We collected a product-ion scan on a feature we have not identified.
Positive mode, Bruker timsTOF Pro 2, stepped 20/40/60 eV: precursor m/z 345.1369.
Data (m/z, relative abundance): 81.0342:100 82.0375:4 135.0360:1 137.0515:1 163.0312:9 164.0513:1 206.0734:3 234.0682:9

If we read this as [M+H]+, the neutral should be 345.1369 - 1.0073 = 344.1296 Da.
71 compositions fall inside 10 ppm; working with C17H17FN4O3 (+3.4 ppm; RDBE 11).
Interpretation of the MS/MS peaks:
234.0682 C11H9FN3O2+, loss of C6H9NO
163.0312 C8H4FN2O+, loss of C9H14N2O2
Our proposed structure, CC(NC(=O)N(C)Cc1ccco1)c1nc(-c2ccc(F)cc2)no1, matches the formula C17H17FN4O3.
